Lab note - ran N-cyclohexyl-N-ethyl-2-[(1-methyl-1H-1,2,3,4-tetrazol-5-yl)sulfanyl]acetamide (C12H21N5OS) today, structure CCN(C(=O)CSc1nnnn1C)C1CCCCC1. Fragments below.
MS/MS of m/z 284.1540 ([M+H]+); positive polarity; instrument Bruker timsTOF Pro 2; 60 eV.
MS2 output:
[126.1282, 65][C8H16N+] [118.0323, 26][C4H8NOS+] [90.0372, 100][C3H8NS+] [90.0012, 27] [88.0214, 21][C3H6NS+] [86.0608, 26][C4H8NO+] [84.0814, 29][C5H10N+] [83.0858, 62][C6H11+] [81.0695, 35][C6H9+] [77.0385, 29][C6H5+] [76.0214, 21] [72.0448, 41][C3H6NO+]
Collision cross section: 166.1
